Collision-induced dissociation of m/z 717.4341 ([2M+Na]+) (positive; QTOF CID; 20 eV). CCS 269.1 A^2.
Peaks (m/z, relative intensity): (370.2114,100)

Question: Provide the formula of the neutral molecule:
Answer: C19H29N3O3
Question: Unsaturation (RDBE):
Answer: 7
